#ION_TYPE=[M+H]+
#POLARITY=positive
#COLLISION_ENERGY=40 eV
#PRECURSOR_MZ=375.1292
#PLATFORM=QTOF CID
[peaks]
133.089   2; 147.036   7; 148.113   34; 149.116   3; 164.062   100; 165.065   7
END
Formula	C18H19FN4O2S
Smiles	CC(Nc1ncnc2c(F)cccc12)c1ccc(S(=O)(=O)N(C)C)cc1
